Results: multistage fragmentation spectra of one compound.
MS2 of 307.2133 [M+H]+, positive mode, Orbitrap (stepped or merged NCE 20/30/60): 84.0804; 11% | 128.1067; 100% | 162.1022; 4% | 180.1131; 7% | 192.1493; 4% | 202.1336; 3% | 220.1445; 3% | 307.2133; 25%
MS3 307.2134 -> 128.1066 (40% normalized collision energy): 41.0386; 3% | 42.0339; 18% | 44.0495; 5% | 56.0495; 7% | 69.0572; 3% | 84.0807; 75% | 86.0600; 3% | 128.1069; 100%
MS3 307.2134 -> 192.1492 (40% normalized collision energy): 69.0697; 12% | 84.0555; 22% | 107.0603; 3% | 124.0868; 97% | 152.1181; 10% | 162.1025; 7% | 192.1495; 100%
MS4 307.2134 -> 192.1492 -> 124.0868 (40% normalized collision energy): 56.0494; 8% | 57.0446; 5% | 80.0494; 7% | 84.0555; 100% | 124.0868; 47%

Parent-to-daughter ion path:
C16H27N4O2+ -(C9H13N3O)-> C7H14NO+
C16H27N4O2+ -(C5H9NO2)-> C11H18N3+ -(C5H8)-> C6H10N3+
Question: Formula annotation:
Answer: C16H26N4O2
Question: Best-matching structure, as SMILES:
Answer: C1CN(C(C)(C)C(=O)Nc2cc(C3CCCC3)[nH]n2)CCO1
